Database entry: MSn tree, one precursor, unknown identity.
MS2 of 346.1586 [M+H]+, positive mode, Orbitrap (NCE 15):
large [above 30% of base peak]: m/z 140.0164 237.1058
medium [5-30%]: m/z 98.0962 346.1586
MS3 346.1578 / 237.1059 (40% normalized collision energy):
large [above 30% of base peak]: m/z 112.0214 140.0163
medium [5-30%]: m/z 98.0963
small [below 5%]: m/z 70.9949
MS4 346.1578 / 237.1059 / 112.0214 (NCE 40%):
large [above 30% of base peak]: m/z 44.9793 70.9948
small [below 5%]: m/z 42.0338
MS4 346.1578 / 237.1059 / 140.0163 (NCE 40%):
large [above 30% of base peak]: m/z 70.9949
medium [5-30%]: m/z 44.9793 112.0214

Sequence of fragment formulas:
C18H24N3O2S+, minus C6H7NO gives C12H17N2OS+, minus C7H11NO gives C5H6NS+
C18H24N3O2S+, minus C6H7NO gives C12H17N2OS+, minus C6H11N gives C6H6NOS+
formula	C18H23N3O2S
smiles	C1(COc2ncccc2C)CCN(C(=O)c2sc(C)nc2C)CC1
